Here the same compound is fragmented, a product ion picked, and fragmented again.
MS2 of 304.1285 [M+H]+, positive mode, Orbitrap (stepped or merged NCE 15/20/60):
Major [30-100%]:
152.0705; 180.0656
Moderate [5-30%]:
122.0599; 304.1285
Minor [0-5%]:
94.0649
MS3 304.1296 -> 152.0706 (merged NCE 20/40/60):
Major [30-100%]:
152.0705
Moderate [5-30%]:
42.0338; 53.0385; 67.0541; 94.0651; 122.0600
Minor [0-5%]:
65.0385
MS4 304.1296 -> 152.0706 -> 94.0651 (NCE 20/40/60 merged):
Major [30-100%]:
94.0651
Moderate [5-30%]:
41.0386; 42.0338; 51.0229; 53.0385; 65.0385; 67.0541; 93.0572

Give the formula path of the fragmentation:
C15H18N3O4+ -(C7H8N2O2)-> C8H10NO2+ -(C2H2O2)-> C6H8N+
1. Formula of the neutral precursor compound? C15H17N3O4
2. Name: 2-(5-methoxy-2-methyl-4-oxopyridin-1(4H)-yl)-N-(6-methoxypyridin-3-yl)acetamide
3. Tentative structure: COc1ccc(NC(=O)Cn2cc(OC)c(=O)cc2C)cn1
